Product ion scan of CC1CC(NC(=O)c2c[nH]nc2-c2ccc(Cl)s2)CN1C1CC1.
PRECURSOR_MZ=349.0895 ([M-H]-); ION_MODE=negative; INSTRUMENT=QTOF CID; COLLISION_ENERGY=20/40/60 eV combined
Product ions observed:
349.090	100
313.113	22
285.081	20
147.002	14
321.058	13
190.008	13
216.024	7
182.979	6
252.000	5
117.988	4
118.995	4
134.007	3
